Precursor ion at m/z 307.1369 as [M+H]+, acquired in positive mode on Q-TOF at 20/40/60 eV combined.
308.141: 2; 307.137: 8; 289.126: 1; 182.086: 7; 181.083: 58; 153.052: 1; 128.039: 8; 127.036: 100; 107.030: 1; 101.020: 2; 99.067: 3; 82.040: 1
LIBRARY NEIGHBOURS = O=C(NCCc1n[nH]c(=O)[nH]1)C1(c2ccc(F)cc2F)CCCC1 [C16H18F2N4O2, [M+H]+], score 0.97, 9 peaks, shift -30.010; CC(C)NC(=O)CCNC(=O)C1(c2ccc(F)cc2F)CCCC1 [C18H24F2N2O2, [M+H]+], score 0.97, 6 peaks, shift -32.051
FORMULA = C15H16F2N4O
PRECURSOR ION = C15H17F2N4O+
FRAGMENTS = 181.083 C11H11F2+, 127.036 C7H5F2+
RDBE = 9
GROUPS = amide; benzene ring; aryl fluoride
SMILES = C1CCCC1(C(=O)NCc1nnc[nH]1)c1ccc(F)cc1F
